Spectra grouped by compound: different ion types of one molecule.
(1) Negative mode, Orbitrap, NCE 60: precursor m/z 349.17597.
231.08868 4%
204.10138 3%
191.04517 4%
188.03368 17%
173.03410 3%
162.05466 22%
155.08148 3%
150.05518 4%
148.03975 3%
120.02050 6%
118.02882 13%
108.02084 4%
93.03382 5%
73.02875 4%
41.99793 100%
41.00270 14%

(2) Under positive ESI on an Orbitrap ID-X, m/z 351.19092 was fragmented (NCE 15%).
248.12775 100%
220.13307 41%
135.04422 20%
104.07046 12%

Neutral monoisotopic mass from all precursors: 350.1832 from 349.17597 as [M-H]-; 350.1836 from 351.19092 as [M+H]+.
formula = C18H26N2O5
fragments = from the [M-H]- precursor, 188.03368 C10H6NO3-, 162.05466 C9H8NO2-, 118.02882 C7H4NO-, 41.99793 CNO-, 41.00270 C2HO-
smiles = COC(=O)CCNC(=O)C(CC(C)C)NC(=O)c1ccc(OC)cc1
